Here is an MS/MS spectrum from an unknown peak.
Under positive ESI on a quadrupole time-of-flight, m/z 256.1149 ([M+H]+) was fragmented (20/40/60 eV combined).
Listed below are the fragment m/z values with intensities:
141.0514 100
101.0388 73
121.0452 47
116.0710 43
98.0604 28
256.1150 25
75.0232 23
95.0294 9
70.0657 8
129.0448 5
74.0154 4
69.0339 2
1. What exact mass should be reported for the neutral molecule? 255.1071
2. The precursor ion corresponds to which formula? C13H16F2NO2+
3. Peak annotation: 141.0514 C8H7F2+; 121.0452 C8H6F+; 116.0710 C5H10NO2+; 101.0388 C8H5+; 98.0604 C5H8NO+; 95.0294 C6H4F+; 75.0232 C6H3+; 70.0657 C4H8N+
4. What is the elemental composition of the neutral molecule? C13H15F2NO2
5. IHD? 6
6. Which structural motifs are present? carboxylic acid, tertiary amine, benzene ring, pyrrolidine, aryl fluoride
7. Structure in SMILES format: CC(c1cc(F)ccc1F)N1CCC(C(=O)O)C1
8. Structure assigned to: 1-[1-(2,5-difluorophenyl)ethyl]pyrrolidine-3-carboxylic acid
